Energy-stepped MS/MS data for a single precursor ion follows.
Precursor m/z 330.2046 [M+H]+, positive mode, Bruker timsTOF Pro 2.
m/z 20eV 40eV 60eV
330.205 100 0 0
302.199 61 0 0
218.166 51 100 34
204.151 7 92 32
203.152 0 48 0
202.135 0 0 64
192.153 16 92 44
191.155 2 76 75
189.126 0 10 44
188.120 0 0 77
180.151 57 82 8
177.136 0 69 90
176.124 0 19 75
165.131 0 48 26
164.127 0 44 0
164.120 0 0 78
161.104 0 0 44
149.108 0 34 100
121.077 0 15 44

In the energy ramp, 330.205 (C16H24N7O+) starts as the base peak and 149.108 (C9H13N2+) ends as it.
Fragments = 218.166 C13H20N3+; 204.151 C12H18N3+; 202.135 C12H16N3+; 191.155 C12H19N2+; 188.120 C11H14N3+; 180.151 C10H18N3+; 164.120 C9H14N3+; 149.108 C9H13N2+
Formula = C16H23N7O
Smiles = CC(C)c1cc(N2CC(n3cc(C(N)=O)nn3)C2)nc(C(C)C)n1
